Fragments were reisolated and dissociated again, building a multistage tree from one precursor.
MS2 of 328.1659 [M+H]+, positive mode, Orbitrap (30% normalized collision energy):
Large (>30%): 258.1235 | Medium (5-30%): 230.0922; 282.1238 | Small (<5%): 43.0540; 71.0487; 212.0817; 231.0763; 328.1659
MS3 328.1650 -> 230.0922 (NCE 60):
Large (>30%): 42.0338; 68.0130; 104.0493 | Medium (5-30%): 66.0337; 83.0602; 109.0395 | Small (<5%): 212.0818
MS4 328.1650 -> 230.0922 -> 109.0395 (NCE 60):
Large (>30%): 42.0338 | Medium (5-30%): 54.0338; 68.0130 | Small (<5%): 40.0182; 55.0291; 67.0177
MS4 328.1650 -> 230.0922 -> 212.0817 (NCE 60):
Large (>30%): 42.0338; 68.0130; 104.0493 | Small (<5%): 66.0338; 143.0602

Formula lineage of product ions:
C18H22N3O3+ -(C6H10O)-> C12H12N3O2+ -(H2O)-> C12H10N3O+
State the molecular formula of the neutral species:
C18H21N3O3
Identify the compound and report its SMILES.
CCOC(=O)c1c(C)nc(-c2ccccc2)nc1NC(=O)C(C)C
Identified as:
ethyl 4-(isobutyrylamino)-6-methyl-2-phenyl-5-pyrimidinecarboxylate
